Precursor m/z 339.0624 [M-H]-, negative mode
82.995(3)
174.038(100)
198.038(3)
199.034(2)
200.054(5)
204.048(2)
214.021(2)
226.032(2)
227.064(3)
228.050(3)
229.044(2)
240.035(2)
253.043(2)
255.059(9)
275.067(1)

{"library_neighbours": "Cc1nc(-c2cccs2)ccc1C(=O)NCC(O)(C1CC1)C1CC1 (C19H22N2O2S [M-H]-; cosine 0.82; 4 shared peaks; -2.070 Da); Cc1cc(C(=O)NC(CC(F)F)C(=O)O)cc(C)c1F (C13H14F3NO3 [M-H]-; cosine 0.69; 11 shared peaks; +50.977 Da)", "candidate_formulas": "C15H14F2N2O3S (+1.0 ppm), C10H18ClFN6S2 (-3.0 ppm), C11H10F2N8OS (+8.9 ppm); 116 CHNOPSFCl formulas within 10 ppm", "formula": "C15H14F2N2O3S", "fragments": "255.059 C11H9F2N2O3-, 227.064 C10H9F2N2O2-, 174.038 C10H8NS-", "smiles": "Cc1nc(-c2cccs2)ccc1C(=O)NC(CC(F)F)C(=O)O", "instrument": "Bruker timsTOF Pro 2", "collision_energy": "40 eV", "ccs": "181.0"}
